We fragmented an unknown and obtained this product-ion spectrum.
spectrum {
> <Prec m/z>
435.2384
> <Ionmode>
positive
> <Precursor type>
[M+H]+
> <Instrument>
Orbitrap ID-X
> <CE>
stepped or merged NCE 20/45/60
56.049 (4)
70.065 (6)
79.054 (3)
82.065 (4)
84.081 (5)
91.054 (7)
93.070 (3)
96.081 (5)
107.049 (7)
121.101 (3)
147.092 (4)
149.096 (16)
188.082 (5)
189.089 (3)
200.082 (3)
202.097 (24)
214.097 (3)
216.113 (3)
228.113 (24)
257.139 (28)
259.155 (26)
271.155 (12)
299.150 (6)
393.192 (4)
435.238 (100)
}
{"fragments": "259.155 C14H19N4O+, 257.139 C14H17N4O+, 228.113 C13H14N3O+, 202.097 C11H12N3O+, 149.096 C10H13O+", "formula": "C25H30N4O3", "rdbe": "13", "smiles": "CC(C)c1ccc(OCC(=O)N2CCC(c3nn(C)c(=O)n3-c3ccccc3)CC2)cc1"}
